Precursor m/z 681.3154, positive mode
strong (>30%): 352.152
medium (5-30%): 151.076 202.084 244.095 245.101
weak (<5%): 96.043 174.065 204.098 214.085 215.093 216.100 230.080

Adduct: [2M+Na]+
Neutral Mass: 329.1627
Formula: C19H23NO4
Groups: amide, methoxy, benzene ring
Name: N-[(2,4-dimethoxyphenyl)methyl]-N-methyl-2-(4-methylphenoxy)acetamide
Smiles: c1cc(CN(C)C(=O)COc2ccc(C)cc2)c(OC)cc1OC
Instrument: Bruker timsTOF Pro 2
Collision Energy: 60 eV
Ccs: 269.0
